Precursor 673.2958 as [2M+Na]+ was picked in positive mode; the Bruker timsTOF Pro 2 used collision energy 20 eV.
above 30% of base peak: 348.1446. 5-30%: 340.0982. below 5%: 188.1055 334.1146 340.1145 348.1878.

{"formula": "C17H19N5O2", "smiles": "O=C(Nc1nc2ccccn2n1)NC(CCCO)c1ccccc1"}
